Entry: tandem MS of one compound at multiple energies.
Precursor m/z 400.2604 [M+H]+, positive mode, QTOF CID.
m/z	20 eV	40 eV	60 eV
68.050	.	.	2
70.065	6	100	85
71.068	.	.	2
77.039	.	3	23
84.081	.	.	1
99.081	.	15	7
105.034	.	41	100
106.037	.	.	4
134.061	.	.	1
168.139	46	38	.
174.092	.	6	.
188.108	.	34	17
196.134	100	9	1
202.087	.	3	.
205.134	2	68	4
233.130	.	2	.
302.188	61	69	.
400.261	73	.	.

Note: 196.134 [C11H18NO2+] is the top peak at low CE, replaced by 105.034 [C7H5O+] once the energy is high.
What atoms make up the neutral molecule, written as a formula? C23H33N3O3
Tentative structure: CC(C)(C)CC(=O)N1CCCC1C(=O)NC1CCN(C(=O)c2ccccc2)CC1
